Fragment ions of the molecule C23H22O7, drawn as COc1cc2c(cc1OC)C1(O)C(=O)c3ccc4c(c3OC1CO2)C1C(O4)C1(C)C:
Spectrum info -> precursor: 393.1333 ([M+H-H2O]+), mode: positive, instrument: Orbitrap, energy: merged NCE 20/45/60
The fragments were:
# m/z;height;ion
393.1342;1000;C23H21O6+
365.1392;368;C22H21O5+
335.0929;82;C20H15O5+
191.0706;760;C11H11O3+
176.0471;116;C10H8O3+
147.0441;251;C9H7O2+
107.0489;67;C7H7O+
